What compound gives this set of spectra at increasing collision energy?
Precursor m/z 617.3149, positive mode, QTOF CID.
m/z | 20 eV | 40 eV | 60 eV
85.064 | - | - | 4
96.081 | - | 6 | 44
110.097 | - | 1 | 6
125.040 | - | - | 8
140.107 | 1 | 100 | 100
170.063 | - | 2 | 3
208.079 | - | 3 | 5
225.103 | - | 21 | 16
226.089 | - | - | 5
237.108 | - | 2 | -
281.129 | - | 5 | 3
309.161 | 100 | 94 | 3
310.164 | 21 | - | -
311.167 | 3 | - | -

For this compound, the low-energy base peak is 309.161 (C16H22FN2O3+) and the high-energy base peak is 140.107 (C8H14NO+).
ADDUCT	[2M+H]+
FORMULA	C16H21FN2O3
SMILES	O=C(COc1ccccc1F)N1CC(NC2CCOCC2)C1
NAME	2-(2-fluorophenoxy)-1-{3-[(oxan-4-yl)amino]azetidin-1-yl}ethan-1-one
